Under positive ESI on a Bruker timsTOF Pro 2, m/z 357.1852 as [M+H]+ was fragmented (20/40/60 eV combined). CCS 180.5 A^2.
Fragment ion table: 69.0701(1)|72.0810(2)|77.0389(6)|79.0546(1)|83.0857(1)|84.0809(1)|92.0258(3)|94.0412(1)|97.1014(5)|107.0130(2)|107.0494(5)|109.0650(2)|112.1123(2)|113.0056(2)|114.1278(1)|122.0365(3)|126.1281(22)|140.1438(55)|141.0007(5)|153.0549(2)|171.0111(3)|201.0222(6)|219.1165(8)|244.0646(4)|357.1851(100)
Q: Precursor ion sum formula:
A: C17H29N2O4S+
Q: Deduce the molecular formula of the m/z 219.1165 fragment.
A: C9H19N2O2S+
Q: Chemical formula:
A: C17H28N2O4S
Q: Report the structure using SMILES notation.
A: COc1cccc(OC)c1S(=O)(=O)NCCN1CCCC(C)(C)C1
Q: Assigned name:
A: N-[2-(3,3-dimethylpiperidin-1-yl)ethyl]-2,6-dimethoxybenzene-1-sulfonamide
